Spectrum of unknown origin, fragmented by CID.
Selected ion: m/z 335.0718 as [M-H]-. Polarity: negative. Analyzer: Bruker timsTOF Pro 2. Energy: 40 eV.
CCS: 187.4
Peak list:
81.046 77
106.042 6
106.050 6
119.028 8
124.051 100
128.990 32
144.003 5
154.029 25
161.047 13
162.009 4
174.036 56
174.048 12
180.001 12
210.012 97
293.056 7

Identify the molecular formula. C15H14ClFN4O2
Output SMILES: O=C(Cc1ccn[nH]1)NC1CC(=O)N(c2ccc(Cl)c(F)c2)C1
